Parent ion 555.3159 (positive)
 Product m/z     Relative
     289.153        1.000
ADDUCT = [2M+Na]+
FORMULA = C14H22N2O3
FRAGMENTS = 289.153 C14H22N2NaO3+
RDBE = 5
INSTRUMENT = Bruker timsTOF Pro 2
COLLISION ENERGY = 20/40/60 eV combined
CCS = 233.3
